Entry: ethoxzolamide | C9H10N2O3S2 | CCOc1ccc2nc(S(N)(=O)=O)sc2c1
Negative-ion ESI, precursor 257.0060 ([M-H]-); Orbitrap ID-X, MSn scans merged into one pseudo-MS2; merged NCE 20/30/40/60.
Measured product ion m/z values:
strong (> 30 %) at m/z 120.9988 [C6H3NS-] 148.9936 [C7H3NOS-] 178.0325 [C9H8NOS-].
medium (5–30 %) at m/z 57.9754 77.9649 [NO2S-] 81.9754 150.0015 [C7H4NOS-] 257.0049 [C9H9N2O3S2-].
